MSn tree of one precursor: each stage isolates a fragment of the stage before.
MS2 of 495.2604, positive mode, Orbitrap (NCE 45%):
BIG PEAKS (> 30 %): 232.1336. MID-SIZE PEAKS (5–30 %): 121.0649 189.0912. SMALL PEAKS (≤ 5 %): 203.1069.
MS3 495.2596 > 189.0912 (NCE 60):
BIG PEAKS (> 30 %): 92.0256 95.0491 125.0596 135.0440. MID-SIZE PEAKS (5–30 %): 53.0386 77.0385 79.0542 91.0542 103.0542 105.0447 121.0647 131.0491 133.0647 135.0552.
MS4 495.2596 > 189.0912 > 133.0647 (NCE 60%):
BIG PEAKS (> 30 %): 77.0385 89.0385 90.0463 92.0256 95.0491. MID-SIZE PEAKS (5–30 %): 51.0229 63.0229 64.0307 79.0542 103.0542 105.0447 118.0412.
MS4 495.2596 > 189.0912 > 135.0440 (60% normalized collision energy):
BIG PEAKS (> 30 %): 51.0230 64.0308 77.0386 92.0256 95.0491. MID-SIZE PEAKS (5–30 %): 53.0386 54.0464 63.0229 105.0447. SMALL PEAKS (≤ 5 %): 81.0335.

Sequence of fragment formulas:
C27H35N4O5+ -(C15H22N4O3)-> C12H13O2+ -(C3H4O)-> C9H9O+
C27H35N4O5+ -(C15H22N4O3)-> C12H13O2+ -(C4H6)-> C8H7O2+
Adduct	[M+H]+
Formula	C27H34N4O5
Smiles	C1OCCc2nc(CN(CC3CC3)C(=O)CN3CCC(C(=O)c4ccc(OC)cc4)CC3)[nH]c(=O)c21
Name	NVP-TNKS656
